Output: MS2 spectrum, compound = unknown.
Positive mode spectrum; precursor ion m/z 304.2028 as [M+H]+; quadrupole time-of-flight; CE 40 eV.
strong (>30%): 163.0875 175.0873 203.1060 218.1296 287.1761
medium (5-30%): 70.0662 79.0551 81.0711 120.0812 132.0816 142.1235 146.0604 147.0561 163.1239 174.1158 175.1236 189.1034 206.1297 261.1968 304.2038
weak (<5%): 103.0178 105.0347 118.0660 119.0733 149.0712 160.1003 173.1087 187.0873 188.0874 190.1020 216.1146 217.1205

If [M+H]+ is correct, the neutral compound is 304.2028 - 1.0073 = 303.1955 Da.
Filtering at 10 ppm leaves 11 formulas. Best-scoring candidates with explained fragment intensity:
C17H25N3O2 +2.8 ppm, 99%
C12H26ClN7 +5.6 ppm, 79%
C10H22FN9O +7.9 ppm, 64%
m/z 142.1235 fits C17H25N3O2 (as C8H16NO+) and rules out C12H26ClN7.
Final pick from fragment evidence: C17H25N3O2, at +2.8 ppm, RDBE 7.
Which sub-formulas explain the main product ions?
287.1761 C17H23N2O2+, loss of ammonia (H3N)
218.1296 C12H16N3O+, loss of C5H10O
175.0873 C10H11N2O+, loss of C7H15NO
163.0875 C9H11N2O+, loss of C8H15NO
147.0561 C8H7N2O+, loss of C9H19NO
Cleaved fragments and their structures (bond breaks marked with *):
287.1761 *C(=O)c1ccc(N2CCN(CC3CCCOC3)CC2)cc1
218.1296 *CN1CCN(c2ccc(C(N)=O)cc2)CC1
Matched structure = 4-{4-[(oxan-3-yl)methyl]piperazin-1-yl}benzamide, C17H25N3O2, NC(=O)c1ccc(N2CCN(CC3CCCOC3)CC2)cc1
Isomers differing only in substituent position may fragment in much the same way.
